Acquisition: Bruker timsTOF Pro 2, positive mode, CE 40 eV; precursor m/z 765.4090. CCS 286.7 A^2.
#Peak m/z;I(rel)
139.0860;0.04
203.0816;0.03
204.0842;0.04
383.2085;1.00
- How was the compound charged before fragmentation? [2M+H]+
- Formula: C21H26N4O3
- Which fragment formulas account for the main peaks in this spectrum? 383.2085 C21H27N4O3+, 139.0860 C7H11N2O+
- Give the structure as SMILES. CC(C)n1cc(C2OCCC2C(=O)Nc2ccc3c(c2)CCCC(=O)N3)cn1
